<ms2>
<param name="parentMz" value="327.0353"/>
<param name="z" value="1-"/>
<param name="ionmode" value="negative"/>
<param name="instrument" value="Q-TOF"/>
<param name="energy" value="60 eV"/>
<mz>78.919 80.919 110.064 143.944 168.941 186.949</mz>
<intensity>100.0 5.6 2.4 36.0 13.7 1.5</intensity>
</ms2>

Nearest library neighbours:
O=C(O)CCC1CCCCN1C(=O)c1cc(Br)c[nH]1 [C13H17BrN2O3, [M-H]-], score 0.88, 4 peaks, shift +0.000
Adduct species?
[M-H]-
Monoisotopic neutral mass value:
328.0423
What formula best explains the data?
C13H17BrN2O3
Main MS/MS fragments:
168.941 C5H2BrN2-, 143.944 C4H3BrN-, 78.919 Br-
Structural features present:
ester; amide; piperidine; aryl bromide
Top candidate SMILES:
O(CC)C(=O)C1CCCN(C(=O)c2cc(Br)c[nH]2)C1
